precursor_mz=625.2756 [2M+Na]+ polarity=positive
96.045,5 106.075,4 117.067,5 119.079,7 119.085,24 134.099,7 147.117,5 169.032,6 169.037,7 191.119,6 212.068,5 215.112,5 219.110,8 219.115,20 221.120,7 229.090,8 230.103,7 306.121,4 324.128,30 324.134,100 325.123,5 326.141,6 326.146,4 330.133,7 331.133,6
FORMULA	C16H19N3O3
SMILES	Cc1cc(C(=O)N(C)CC(=O)Nc2cccc(C)c2C)no1
INSTRUMENT	Bruker timsTOF Pro 2
COLLISION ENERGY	60 eV
CCS	244.6
